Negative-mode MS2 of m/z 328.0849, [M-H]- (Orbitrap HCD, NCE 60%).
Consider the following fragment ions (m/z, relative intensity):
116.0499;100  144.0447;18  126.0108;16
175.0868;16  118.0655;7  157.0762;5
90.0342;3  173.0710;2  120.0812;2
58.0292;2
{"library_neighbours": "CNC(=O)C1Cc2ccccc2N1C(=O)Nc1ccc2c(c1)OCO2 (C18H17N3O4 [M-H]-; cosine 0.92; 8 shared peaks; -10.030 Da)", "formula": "C17H16ClN3O2", "precursor_ion": "C17H15ClN3O2-", "smiles": "CNC(=O)C1Cc2ccccc2N1C(=O)Nc1ccccc1Cl"}
